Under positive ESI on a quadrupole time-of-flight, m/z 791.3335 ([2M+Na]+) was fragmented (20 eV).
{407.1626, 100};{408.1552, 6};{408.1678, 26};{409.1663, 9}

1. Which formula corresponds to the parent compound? C19H24N6OS
2. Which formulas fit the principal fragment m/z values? 407.1626 C19H24N6NaOS+
